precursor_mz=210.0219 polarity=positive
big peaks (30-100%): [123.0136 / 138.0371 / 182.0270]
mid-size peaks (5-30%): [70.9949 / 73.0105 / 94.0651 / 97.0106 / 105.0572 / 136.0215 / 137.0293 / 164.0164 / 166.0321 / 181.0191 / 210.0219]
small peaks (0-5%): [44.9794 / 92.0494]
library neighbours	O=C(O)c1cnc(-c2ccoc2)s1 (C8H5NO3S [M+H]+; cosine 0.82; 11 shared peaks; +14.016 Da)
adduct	[M+H]+
neutral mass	209.0147
formula	C9H7NO3S
precursor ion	C9H8NO3S+
fragments	182.0270 C8H8NO2S+, 138.0371 C7H8NS+, 137.0293 C7H7NS+, 136.0215 C7H6NS+, 123.0136 C6H5NS+
smiles	Cc1sc(-c2ccco2)nc1C(=O)O
name	2-(furan-2-yl)-5-methyl-1,3-thiazole-4-carboxylic acid
instrument	Orbitrap ID-X
collision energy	45% (normalized)
